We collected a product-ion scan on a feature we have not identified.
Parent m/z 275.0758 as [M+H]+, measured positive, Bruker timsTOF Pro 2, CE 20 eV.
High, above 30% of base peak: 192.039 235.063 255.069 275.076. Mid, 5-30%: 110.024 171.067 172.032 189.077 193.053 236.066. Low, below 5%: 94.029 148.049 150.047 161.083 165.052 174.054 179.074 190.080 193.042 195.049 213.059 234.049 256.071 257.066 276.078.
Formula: C10H9F3N4O2
Smiles: Cc1cc(C(=O)Nc2cn(C)nc2C(F)(F)F)no1
